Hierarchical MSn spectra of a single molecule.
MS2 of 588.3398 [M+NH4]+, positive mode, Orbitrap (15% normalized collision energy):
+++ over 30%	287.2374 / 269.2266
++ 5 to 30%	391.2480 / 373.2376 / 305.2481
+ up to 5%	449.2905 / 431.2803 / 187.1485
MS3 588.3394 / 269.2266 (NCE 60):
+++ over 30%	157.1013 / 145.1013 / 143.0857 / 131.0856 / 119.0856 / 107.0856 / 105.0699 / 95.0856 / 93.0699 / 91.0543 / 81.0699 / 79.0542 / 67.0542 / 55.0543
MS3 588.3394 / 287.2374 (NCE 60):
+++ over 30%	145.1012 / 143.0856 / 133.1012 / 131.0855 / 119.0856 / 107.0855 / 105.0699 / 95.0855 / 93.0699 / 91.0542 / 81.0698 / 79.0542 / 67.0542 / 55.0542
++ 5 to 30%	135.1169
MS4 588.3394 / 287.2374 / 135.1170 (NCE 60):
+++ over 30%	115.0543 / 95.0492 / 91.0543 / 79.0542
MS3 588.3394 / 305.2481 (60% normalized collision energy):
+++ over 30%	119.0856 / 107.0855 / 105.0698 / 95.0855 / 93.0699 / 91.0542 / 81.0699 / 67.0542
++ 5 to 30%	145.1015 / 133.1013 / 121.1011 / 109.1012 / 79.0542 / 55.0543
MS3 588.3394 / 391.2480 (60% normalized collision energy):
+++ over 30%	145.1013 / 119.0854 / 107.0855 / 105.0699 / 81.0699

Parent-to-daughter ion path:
C29H50NO11+, minus C9H21NO11 gives C20H29+
C29H50NO11+, minus C9H19NO10 gives C20H31O+, minus C10H16O gives C10H15+
C29H50NO11+, minus C9H17NO9 gives C20H33O2+
C29H50NO11+, minus C6H15NO6 gives C23H35O5+
FORMULA	C29H46O11
CLASS	Lipids and lipid-like molecules > Prenol lipids > Terpene glycosides
SMILES	C=C1C(OC2OC(CO)C(O)C(O)C2O)CC2C(C)(C)C(O)CCC2(C)C1CCC(C)=CCOC(=O)CC(=O)O
